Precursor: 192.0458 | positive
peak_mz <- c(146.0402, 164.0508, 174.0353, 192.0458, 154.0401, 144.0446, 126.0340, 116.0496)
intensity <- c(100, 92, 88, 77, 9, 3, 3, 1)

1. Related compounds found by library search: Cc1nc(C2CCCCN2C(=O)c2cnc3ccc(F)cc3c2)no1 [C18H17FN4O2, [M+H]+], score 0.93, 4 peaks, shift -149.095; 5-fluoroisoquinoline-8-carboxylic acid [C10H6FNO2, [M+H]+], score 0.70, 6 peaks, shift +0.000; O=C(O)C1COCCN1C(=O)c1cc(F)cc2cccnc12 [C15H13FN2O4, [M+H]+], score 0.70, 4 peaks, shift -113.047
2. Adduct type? [M+H]+
3. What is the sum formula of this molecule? C10H6FNO2
4. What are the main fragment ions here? 174.0353 C10H5FNO+, 164.0508 C9H7FNO+, 146.0402 C9H5FN+, 144.0446 C9H6NO+
5. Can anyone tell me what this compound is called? 6-Fluoroquinoline-8-carboxylic acid
6. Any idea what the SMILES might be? O=C(O)c1cc(F)cc2cccnc12
7. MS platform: Orbitrap ID-X
8. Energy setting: NCE 45
